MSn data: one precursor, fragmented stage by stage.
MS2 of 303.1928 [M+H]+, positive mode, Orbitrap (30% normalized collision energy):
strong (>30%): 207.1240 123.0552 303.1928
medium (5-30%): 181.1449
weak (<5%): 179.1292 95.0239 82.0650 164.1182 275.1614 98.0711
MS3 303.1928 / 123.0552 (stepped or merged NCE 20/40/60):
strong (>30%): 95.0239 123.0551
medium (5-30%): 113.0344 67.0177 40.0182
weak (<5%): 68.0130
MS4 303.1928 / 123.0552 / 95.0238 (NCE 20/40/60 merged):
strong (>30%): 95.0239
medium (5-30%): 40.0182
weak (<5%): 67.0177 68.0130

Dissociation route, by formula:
C15H23N6O+, minus C9H16N4 gives C6H7N2O+, minus C2H4 gives C4H3N2O+
{"formula": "C15H22N6O", "smiles": "CCn1cnnc1C1CCN(C(=O)c2ccnn2CC)CC1", "name": "1-(1-ETHYL-1H-PYRAZOLE-5-CARBONYL)-4-(4-ETHYL-4H-1,2,4-TRIAZOL-3-YL)PIPERIDINE"}
